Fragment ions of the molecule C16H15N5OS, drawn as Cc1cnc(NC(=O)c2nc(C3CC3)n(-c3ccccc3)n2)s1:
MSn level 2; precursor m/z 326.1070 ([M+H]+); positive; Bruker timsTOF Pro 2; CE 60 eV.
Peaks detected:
{65.0392, 21}, {73.0110, 11}, {77.0390, 85}, {89.0389, 20}, {90.0340, 36}, {91.0545, 22}, {92.0497, 15}, {103.0549, 9}, {110.0717, 7}, {115.0548, 7}, {117.0451, 100}, {141.0120, 43}, {144.0808, 7}, {170.0716, 39}, {186.1027, 10}, {212.0822, 11}
